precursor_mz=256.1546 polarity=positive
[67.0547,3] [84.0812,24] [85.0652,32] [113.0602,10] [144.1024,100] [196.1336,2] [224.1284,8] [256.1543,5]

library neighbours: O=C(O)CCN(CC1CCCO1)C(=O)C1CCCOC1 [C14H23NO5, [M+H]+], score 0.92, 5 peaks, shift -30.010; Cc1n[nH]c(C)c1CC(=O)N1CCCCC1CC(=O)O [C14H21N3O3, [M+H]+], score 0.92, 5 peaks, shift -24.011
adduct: [M+H]+
formula: C13H21NO4
precursor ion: C13H22NO4+
fragments: 224.1284 C12H18NO3+; 144.1024 C7H14NO2+; 113.0602 C6H9O2+; 85.0652 C5H9O+; 84.0812 C5H10N+; 67.0547 C5H7+
smiles: COC(=O)C(C)N(C(=O)C1CCOCC1)C1CC1
instrument: Bruker timsTOF Pro 2
collision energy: 20 eV
ccs: 155.1
